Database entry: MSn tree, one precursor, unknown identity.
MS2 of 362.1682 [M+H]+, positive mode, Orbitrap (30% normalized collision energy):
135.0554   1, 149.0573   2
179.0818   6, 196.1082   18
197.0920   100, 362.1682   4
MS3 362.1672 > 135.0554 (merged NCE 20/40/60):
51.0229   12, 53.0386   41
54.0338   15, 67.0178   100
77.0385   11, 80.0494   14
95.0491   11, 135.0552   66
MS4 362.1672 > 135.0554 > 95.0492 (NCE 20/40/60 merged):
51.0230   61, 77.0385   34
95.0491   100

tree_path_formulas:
C16H23F3N3O3+ -(C9H16F3NO2)-> C7H7N2O+ -(CN2)-> C6H7O+
Deduce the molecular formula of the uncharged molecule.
C16H22F3N3O3
What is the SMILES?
CC1Cc2c(C(=O)NC3CCC(O)(C(F)(F)F)CC3)n[nH]c2C(C)O1
